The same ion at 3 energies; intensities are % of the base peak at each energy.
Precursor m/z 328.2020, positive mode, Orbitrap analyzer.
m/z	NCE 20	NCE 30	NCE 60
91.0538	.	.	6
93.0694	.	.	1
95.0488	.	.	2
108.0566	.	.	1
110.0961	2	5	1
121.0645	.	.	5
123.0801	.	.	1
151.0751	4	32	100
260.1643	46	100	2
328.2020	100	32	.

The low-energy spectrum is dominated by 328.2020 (C19H26N3O2+), the high-energy spectrum by 151.0751 (C9H11O2+).
{"adduct": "[M+H]+", "formula": "C19H25N3O2", "smiles": "COc1cc(CN2C3CCC2CC(n2cccn2)C3)cc(OC)c1"}
